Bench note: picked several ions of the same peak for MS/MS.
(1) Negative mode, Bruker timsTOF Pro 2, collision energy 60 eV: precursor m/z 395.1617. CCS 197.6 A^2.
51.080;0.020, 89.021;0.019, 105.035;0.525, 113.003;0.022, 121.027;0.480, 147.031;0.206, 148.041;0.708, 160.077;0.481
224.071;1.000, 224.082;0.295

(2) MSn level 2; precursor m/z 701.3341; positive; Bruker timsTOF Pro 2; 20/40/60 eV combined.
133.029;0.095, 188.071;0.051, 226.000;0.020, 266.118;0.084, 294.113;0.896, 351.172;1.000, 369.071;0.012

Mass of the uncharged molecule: 350.1635 from 395.1617 as [M+HCOO]-, 350.1634 from 701.3341 as [2M+H]+.
- MolecularFormula: C21H22N2O3
- Formula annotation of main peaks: from the [2M+H]+ precursor, 351.172 C21H23N2O3+; 294.113 C18H16NO3+; 266.118 C17H16NO2+; 188.071 C11H10NO2+; 133.029 C8H5O2+
- Candidate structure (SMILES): c1c(C)ccc2c1N(C(=O)c1cccc(C(=O)NC3CC3)c1)CC(C)O2
- Name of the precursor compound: N-cyclopropyl-3-(2,6-dimethyl-3,4-dihydro-2H-1,4-benzoxazine-4-carbonyl)benzamide
